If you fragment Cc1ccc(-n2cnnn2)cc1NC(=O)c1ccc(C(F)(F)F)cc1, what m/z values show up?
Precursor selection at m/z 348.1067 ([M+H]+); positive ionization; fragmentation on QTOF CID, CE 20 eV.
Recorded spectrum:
131.061 [8]
149.072 [13]
173.022 [100]
282.084 [7]
300.094 [9]
302.090 [65]
320.101 [27]
348.107 [35]
Collision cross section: 189.1
